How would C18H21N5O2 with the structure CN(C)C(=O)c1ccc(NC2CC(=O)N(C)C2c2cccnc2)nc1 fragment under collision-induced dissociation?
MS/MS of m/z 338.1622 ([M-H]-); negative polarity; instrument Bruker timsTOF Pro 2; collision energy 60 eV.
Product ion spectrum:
strong (>30%): 148.0519
medium (5-30%): 78.0355 92.0375 116.0372 164.0815
weak (<5%): 65.9991 92.0487 117.0459 120.0332 144.0307 172.0528
Collision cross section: 187.8
